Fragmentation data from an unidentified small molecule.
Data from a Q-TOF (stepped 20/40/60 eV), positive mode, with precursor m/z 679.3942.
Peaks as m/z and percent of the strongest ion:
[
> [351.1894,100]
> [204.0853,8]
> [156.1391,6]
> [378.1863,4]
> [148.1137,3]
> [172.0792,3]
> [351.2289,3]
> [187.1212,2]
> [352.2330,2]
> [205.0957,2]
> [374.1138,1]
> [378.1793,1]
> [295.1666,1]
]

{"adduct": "[2M+Na]+", "neutral_mass": "328.2012", "fragments": "351.1894 C17H24N6NaO+, 204.0853 C7H11N5NaO+, 148.1137 C10H14N+", "formula": "C17H24N6O", "smiles": "CCCNc1ccc(CNC(=O)NC2CCCn3ncnc32)cc1", "name": "1-{[4-(propylamino)phenyl]methyl}-3-{5H,6H,7H,8H-[1,2,4]triazolo[1,5-a]pyridin-8-yl}urea"}
